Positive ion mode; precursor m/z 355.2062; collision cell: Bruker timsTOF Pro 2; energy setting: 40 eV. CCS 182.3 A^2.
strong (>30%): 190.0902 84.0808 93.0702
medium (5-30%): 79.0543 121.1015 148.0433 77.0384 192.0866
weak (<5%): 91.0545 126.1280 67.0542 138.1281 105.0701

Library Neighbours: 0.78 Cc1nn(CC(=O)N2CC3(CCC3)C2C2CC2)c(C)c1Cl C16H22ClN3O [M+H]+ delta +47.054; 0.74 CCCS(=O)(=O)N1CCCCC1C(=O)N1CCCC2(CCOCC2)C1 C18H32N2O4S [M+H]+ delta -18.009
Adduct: [M+H]+
Formula: C18H30N2O3S
Fragments: 190.0902 C8H16NO2S+, 93.0702 C7H9+, 84.0808 C5H10N+
Smiles: O=S(=O)(CCC)N1CCCCC1C(=O)N1CC2(CCC2)C1C1CC1
